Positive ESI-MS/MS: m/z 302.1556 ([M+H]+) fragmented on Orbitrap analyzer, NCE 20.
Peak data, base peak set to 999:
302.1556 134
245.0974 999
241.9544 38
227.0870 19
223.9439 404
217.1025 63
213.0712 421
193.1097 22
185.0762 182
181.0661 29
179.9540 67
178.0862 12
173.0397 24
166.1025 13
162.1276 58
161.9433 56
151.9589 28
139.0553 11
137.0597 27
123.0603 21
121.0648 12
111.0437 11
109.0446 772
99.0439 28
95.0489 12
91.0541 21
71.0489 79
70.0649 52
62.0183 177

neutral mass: 301.1478
precursor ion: C18H21FNO2+
fragments: 245.0974 C15H14FO2+; 213.0712 C14H10FO+; 109.0446 C7H6F+
diagnostic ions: 109.0446 = fluorobenzyl; 91.0541 = benzyl/tropylium
formula: C18H20FNO2
smiles: COc1cccc(CNC2CC2)c1OCc1ccccc1F
